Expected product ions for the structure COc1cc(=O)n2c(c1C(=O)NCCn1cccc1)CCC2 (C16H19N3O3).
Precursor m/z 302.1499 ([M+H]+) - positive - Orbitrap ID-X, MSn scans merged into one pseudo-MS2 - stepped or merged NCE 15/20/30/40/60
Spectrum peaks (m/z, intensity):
89.0385 10
93.0572 6
110.0597 10
117.0334 6
134.0598 10
149.0470 8
162.0548 6
192.0654 100
302.1498 33
